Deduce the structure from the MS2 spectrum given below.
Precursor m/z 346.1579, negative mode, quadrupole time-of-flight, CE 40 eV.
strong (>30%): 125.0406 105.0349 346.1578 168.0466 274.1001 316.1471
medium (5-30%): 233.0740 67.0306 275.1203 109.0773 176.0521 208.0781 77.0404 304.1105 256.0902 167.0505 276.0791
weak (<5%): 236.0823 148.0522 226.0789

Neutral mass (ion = [M-H]-): 346.1579 + 1.0073 = 347.1652 Da.
Elemental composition C18H22FN3O3 (+1.9 ppm, RDBE 9), picked from 52 formulas within 10 ppm.
Proposed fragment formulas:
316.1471 C17H19FN3O2-, loss of formaldehyde (CH2O)
274.1001 C14H13FN3O2-, loss of C4H8O
208.0781 C11H11FNO2-, loss of C7H10N2O
176.0521 C10H7FNO-, loss of C8H14N2O2
168.0466 C8H7FNO2-, loss of C10H14N2O
125.0406 C7H6FO-, loss of C11H15N3O2
109.0773 C6H9N2-, loss of C12H12FNO3
105.0349 C7H5O-, loss of C11H16FN3O2
67.0306 C3H3N2-, loss of C15H18FNO3
Record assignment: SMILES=CC(C)n1nccc1C1OCCC1NC(=O)c1ccc(CO)c(F)c1; formula=C18H22FN3O3
